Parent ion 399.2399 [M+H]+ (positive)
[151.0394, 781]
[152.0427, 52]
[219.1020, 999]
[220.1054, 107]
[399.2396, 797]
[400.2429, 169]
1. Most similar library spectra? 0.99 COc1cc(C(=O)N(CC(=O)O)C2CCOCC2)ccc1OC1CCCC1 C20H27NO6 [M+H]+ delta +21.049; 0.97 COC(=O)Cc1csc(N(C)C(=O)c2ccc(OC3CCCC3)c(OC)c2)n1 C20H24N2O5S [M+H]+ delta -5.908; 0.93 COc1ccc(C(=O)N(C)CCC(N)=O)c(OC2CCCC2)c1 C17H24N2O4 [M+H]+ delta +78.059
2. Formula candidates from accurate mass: C22H30N4O3 (+2.1 ppm), C22H38O2S2 (+3.3 ppm), C17H31ClN8O (+4.2 ppm), C17H28F2N8O (-7.0 ppm); 60 CHNOPSFCl formulas within 10 ppm
3. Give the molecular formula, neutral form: C22H30N4O3
4. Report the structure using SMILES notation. CCc1nc(C2CCN(C(=O)c3ccc(OC4CCCC4)c(OC)c3)CC2)n[nH]1
5. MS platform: Bruker timsTOF Pro 2
6. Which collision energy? 20 eV
7. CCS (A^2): 209.0
